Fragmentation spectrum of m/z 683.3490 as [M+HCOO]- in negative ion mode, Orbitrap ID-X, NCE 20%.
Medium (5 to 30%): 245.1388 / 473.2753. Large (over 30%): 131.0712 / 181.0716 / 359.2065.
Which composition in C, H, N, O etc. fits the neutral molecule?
C30H54O14
Give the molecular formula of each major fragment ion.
473.2753 C24H41O9-; 359.2065 C18H31O7-; 245.1388 C12H21O5-; 181.0716 C6H13O6-; 131.0712 C6H11O3-
IHD?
4
Which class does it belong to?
Peptidomimetics / Depsipeptides
Structure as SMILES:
CCC(C)C(O)C(=O)OC(C(=O)OC(C(=O)OC(C(=O)OCC(O)C(O)C(O)C(O)CO)C(C)CC)C(C)CC)C(C)CC
